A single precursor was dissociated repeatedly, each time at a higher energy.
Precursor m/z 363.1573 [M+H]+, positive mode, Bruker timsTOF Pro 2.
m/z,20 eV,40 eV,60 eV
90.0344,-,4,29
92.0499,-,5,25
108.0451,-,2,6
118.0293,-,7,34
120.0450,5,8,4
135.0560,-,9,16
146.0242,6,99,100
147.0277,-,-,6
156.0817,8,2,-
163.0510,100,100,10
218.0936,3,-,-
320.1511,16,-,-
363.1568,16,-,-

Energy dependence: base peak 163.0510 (C8H7N2O2+) at low CE -> 146.0242 (C8H4NO2+) at high CE.
Fragment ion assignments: 320.1511 C18H18N5O+; 163.0510 C8H7N2O2+; 146.0242 C8H4NO2+; 135.0560 C7H7N2O+; 118.0293 C7H4NO+; 92.0499 C6H6N+; 90.0344 C6H4N+. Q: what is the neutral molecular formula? C19H18N6O2. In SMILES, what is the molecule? C1C(n2cc(-c3ccccc3)nn2)CN1C(=O)c1cccc(NC(N)=O)c1.
